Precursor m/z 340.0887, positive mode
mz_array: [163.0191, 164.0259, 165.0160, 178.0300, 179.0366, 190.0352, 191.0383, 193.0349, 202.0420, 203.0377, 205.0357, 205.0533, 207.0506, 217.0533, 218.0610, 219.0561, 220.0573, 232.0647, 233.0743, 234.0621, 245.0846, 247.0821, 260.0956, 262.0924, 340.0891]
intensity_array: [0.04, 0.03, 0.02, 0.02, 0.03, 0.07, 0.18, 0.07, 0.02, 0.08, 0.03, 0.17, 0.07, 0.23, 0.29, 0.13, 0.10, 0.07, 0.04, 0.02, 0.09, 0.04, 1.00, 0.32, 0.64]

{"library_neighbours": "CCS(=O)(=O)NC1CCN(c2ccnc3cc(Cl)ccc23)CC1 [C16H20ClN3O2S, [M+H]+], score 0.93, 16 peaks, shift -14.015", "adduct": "[M+H]+", "neutral_mass": "339.0808", "formula": "C15H18ClN3O2S", "smiles": "C1CC(NS(C)(=O)=O)CCN1c1ccnc2cc(Cl)ccc12", "instrument": "Bruker timsTOF Pro 2", "collision_energy": "40 eV", "ccs": "178.6"}
